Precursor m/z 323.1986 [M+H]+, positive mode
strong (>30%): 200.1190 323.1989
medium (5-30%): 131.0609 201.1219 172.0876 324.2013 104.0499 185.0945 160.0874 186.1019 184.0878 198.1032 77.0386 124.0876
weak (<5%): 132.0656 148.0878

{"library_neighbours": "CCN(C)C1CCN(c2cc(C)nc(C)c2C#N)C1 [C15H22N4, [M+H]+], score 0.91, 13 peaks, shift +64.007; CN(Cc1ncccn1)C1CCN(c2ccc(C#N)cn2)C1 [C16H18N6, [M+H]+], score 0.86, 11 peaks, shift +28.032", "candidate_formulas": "C18H22N6 (+2.3 ppm), C17H32ClFS (+5.0 ppm), C14H28ClFN4O (-7.0 ppm), C15H26N6S (-8.2 ppm), C17H29F3S (-8.9 ppm); 25 CHNOPSFCl formulas within 10 ppm", "formula": "C18H22N6", "smiles": "Cc1cc(N2CCC(N(C)Cc3ncccn3)C2)c(C#N)c(C)n1", "instrument": "Bruker timsTOF Pro 2", "collision_energy": "20/40/60 eV combined", "ccs": "177.5"}
